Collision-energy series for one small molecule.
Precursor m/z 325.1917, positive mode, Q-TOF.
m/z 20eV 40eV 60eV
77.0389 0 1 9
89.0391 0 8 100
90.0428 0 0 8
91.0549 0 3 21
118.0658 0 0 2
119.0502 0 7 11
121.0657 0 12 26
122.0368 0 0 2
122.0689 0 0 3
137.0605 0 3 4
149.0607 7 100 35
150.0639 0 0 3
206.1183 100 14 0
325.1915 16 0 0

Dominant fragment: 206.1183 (C12H16NO2+) at low energy, 89.0391 (C7H5+) at high energy.
Which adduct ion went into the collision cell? [M+H]+. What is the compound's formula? C20H24N2O2. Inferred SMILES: COCc1cccc(C(=O)NCC(C)N2CCc3ccccc32)c1.
